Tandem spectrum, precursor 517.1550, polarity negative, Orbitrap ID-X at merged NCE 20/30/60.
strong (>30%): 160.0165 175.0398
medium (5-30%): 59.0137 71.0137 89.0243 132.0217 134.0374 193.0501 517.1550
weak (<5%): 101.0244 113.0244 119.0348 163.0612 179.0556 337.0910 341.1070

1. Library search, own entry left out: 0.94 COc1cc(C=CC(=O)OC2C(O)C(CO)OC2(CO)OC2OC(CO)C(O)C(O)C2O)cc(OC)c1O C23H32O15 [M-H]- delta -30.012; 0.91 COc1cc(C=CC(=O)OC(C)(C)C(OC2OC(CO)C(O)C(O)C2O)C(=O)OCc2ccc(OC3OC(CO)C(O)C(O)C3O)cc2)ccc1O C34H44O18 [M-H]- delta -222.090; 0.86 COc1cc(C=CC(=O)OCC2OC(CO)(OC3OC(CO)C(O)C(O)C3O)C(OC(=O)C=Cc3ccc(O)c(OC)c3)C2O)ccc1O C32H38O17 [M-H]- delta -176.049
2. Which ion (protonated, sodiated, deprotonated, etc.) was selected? [M-H]-
3. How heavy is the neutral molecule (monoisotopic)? 518.1636
4. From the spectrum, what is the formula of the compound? C22H30O14
5. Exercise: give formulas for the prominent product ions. 193.0501 C10H9O4-; 175.0398 C10H7O3-; 160.0165 C9H4O3-
6. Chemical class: Cinnamic acids and derivatives / Hydroxycinnamic acids and derivatives
7. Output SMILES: COc1cc(C=CC(=O)OC2C(O)C(CO)OC2(CO)OC2OC(CO)C(O)C(O)C2O)ccc1O
8. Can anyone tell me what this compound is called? Sibiricose A5
9. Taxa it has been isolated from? Polygala tenuifolia, Polygala sibirica, Polygala arillata
